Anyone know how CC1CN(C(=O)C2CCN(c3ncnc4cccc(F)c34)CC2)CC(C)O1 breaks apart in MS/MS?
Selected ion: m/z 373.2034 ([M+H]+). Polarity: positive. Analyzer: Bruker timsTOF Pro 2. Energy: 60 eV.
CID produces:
intense | 176.0624; 210.1492; 202.0779
moderate | 147.0358; 84.0445; 149.0511; 230.1092; 164.0622; 98.0968; 67.0546; 82.0653; 188.0645; 212.1179; 95.0491; 240.0937; 258.1033
faint | 116.1073; 114.0914; 96.0808; 97.0649
